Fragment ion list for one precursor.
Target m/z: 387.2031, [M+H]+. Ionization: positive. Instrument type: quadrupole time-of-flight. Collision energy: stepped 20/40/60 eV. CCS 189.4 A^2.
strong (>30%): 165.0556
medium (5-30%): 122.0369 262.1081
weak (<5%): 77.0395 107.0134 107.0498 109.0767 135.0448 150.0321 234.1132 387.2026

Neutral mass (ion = [M+H]+): 387.2031 - 1.0073 = 386.1958 Da.
Elemental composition C20H26N4O4 (+1.1 ppm, RDBE 10), picked from 76 formulas within 10 ppm.
Diagnostic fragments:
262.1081 C14H16NO4+, loss of C6H11N3
165.0556 C9H9O3+, loss of C11H18N4O
Rough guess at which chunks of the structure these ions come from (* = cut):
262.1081 *C(=O)C1CCCN1C(=O)c1ccc(OC)cc1OC
165.0556 *C(=O)c1ccc(OC)cc1OC
Thus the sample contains 1-(2,4-dimethoxybenzoyl)-N-[(1,3-dimethyl-1H-pyrazol-5-yl)methyl]pyrrolidine-2-carboxamide (C20H26N4O4), drawn as C1CCC(C(=O)NCc2cc(C)nn2C)N1C(=O)c1ccc(OC)cc1OC.
